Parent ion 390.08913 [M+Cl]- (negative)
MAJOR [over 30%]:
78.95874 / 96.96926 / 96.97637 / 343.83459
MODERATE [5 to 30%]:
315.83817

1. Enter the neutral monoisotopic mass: 355.1200
2. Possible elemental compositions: C18H17F4NO2 (+0.5 ppm), C18H18ClN5O (-0.7 ppm), C15H21N3O5S (-1.3 ppm), C10H20Cl2FN9 (-1.5 ppm), C15H19ClFN5O2 (-3.9 ppm); 39 CHNOPSFCl formulas within 5 ppm
3. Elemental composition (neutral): C18H18ClN5O
4. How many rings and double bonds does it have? 12
5. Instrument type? Orbitrap ID-X
6. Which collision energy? merged NCE 15/20/60
